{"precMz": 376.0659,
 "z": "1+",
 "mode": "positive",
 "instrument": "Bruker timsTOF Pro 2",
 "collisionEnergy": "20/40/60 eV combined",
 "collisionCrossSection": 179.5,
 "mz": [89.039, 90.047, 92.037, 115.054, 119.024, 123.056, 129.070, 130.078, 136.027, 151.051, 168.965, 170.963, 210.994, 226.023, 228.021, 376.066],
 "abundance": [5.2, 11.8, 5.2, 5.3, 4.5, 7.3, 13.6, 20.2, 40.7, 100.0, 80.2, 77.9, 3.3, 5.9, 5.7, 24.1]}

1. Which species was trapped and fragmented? [M+H]+
2. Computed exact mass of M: 375.0582
3. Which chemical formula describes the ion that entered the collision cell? C17H19BrN3O2+
4. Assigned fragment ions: 226.023 C10H13BrN+, 168.965 C7H6Br+, 151.051 C7H7N2O2+, 136.027 C6H4N2O2+, 130.078 C10H10+, 129.070 C10H9+, 123.056 C6H7N2O+, 90.047 C7H6+
5. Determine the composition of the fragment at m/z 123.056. C6H7N2O+
6. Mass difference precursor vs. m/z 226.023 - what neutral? C7H6N2O2
7. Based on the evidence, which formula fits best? C17H18BrN3O2
8. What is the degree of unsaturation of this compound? 10
9. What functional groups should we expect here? methoxy, urea, benzene ring, pyridine, aryl bromide
10. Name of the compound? 3-[(2-bromophenyl)methyl]-N-(2-methoxypyridin-3-yl)azetidine-1-carboxamide
11. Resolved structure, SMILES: N1(C(=O)Nc2cccnc2OC)CC(Cc2ccccc2Br)C1
